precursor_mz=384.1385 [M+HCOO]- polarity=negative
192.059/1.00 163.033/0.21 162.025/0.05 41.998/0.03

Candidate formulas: C11H22F5N3OS (-0.2 ppm), C19H21N3OS (-0.7 ppm), C20H22NO2P (+4.4 ppm); 24 CHNOPSFCl formulas within 5 ppm. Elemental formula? C19H21N3OS. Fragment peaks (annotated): 41.998 CNO-. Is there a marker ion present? 41.998 = cyanate. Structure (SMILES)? c1ccsc1-c1cnc(CCNC(=O)C(CC)c2ccccc2)[nH]1. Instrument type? Orbitrap ID-X. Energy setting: NCE 60%.
